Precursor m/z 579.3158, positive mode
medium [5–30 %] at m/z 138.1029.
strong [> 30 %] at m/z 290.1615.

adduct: [2M+H]+
formula: C14H19N5O2
fragments: 290.1615 C14H20N5O2+, 138.1029 C7H12N3+
groups: amide
smiles: Cc1cc(C(=O)N2CCn3c(C(C)C)nnc3C2C)on1
instrument: Bruker timsTOF Pro 2
collision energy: 20/40/60 eV combined
ccs: 280.2
